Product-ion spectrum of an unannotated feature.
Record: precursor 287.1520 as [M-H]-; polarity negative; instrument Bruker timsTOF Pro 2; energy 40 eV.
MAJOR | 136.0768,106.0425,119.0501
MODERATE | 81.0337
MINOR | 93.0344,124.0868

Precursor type [M-H]-; M(neutral) = 287.1520 + 1.0073 = 288.1593 Da.
We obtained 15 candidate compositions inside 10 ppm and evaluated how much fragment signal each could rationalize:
C8H20N10S -0.1 ppm, 100%
C12H21FN4O3 -1.7 ppm, 100%
C15H20N4O2 +2.3 ppm, 100%
C10H21ClN8 +5.2 ppm, 100%
Fragment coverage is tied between C15H20N4O2 and C8H20N10S; the assignment is C15H20N4O2 (+2.3 ppm, RDBE 8).
Peak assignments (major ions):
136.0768 C8H10NO-, loss of C7H9N3O
119.0501 C8H7O-, loss of C7H12N4O
106.0425 C5H4N3-, loss of C10H15NO2
Give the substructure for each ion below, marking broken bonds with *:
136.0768 *NCCc1ccc(O)cc1
119.0501 *CCc1ccc(O)cc1
Output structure CC(C)n1cc(NC(=O)NCCc2ccc(O)cc2)cn1, formula C15H20N4O2.
